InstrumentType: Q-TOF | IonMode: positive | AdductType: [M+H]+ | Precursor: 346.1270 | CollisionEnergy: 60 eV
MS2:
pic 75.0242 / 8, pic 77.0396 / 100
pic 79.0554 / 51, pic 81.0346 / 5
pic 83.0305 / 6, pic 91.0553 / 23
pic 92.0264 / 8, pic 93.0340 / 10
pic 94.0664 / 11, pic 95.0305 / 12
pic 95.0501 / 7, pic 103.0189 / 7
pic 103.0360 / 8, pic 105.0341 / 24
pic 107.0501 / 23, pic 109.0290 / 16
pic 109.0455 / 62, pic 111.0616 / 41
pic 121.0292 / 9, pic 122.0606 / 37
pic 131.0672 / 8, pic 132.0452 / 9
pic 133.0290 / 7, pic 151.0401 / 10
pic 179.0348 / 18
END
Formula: C16H18F3NO4
Smiles: O=C(O)COc1cccc(C(=O)NC2CCCCC2C(F)(F)F)c1
Name: rac-2-(3-{[(1R,2S)-2-(trifluoromethyl)cyclohexyl]carbamoyl}phenoxy)acetic acid
